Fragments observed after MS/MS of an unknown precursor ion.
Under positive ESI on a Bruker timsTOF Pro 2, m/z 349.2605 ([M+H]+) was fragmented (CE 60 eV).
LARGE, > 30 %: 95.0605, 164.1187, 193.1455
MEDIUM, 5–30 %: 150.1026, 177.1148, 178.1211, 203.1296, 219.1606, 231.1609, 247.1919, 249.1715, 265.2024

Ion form [M+H]+; neutral M computed as 349.2605 - 1.0073 = 348.2532.
Accurate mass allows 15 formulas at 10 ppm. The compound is C19H32N4O2 (+2.0 ppm, 6 rings plus double bonds).
Interpretation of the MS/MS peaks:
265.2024 C14H25N4O+, loss of C5H8O
249.1715 C13H21N4O+, loss of C6H12O
247.1919 C14H23N4+, loss of C5H10O2
231.1609 C13H19N4+, loss of C6H14O2
219.1606 C12H19N4+, loss of C7H14O2
193.1455 C10H17N4+, loss of C9H16O2
177.1148 C9H13N4+, loss of C10H20O2
164.1187 C9H14N3+, loss of C10H19NO2
150.1026 C8H12N3+, loss of C11H21NO2
Which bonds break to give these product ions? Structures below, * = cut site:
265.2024 *OC1CCN(c2cc(C(C)C)nc(N(C)C)n2)CC1
247.1919 *C1CCN(c2cc(C(C)C)nc(N(C)C)n2)CC1
177.1148 *N(*)c1cc(C(C)C)nc(N(C)C)n1
164.1187 *c1cc(C(C)C)nc(N(C)C)n1
Spectrum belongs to N,N-dimethyl-4-[4-(oxan-4-yloxy)piperidin-1-yl]-6-(propan-2-yl)pyrimidin-2-amine (C19H32N4O2); structure given as C1(OC2CCOCC2)CCN(c2cc(C(C)C)nc(N(C)C)n2)CC1.
